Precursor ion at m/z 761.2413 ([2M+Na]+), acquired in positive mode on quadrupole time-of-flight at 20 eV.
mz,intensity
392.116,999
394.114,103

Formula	C17H21ClFN3O3
